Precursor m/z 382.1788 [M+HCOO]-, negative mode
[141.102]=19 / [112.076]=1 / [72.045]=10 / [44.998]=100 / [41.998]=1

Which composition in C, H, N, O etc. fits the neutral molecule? C17H24FN3O3. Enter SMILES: CCOc1ccc(CNC(=O)N2CCCC(C(=O)NC)C2)cc1F. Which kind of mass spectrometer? Orbitrap ID-X. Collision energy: NCE 60%.
